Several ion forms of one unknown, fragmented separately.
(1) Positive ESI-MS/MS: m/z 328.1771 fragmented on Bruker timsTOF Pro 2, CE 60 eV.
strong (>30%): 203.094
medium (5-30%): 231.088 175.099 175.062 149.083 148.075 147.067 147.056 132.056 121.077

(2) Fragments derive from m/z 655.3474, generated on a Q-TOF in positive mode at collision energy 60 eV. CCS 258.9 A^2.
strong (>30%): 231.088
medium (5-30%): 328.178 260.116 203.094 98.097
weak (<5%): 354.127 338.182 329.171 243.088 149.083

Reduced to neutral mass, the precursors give 327.1698 from 328.1771 as [M+H]+; 327.1701 from 655.3474 as [2M+H]+.
Formula	C17H21N5O2
Fragments	from the [M+H]+ precursor, 203.094 C10H11N4O+; 175.062 C8H7N4O+; 149.083 C7H9N4+; 148.075 C9H10NO+; 121.077 C7H9N2+
Smiles	C1C(C(=O)Nc2cnc3[nH]nc(C)c3c2)CC(=O)N1C1CCCC1
